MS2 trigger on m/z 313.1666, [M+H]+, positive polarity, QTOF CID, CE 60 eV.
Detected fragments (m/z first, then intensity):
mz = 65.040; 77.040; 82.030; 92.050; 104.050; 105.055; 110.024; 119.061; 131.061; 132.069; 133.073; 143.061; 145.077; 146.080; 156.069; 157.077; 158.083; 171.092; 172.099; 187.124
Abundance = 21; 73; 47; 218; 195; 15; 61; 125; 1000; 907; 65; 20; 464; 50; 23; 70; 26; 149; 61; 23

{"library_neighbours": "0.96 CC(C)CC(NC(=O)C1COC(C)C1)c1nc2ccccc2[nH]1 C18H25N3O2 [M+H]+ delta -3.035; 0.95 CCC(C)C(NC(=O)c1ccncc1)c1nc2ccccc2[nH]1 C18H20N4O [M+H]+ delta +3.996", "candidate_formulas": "C17H20N4O2 (+2.2 ppm), C15H25N2O3P (-3.1 ppm), C15H30Cl2O2 (-9.5 ppm); 31 CHNOPSFCl formulas within 10 ppm", "formula": "C17H20N4O2", "diagnostic_ions": "77.040 = phenyl", "groups": "amide; benzene ring; imidazole", "smiles": "c1(C(CC(C)C)NC(=O)c2cc(C)no2)nc2ccccc2[nH]1", "name": "N-[1-(1H-1,3-benzodiazol-2-yl)-3-methylbutyl]-3-methyl-1,2-oxazole-5-carboxamide"}
